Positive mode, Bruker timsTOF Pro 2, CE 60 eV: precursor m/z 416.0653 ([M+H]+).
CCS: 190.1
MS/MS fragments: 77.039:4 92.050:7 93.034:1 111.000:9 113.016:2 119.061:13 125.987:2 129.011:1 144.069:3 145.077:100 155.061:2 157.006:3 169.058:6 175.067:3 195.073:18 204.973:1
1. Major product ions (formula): 195.073 C10H9F2N2+; 169.058 C8H7F2N2+
2. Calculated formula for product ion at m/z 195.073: C10H9F2N2+
3. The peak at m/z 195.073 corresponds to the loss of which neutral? C7H8ClNO3S
4. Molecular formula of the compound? C17H16ClF2N3O3S
5. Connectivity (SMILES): COc1cc(Cl)ccc1S(=O)(=O)NC(C)c1nc2ccccc2n1C(F)F
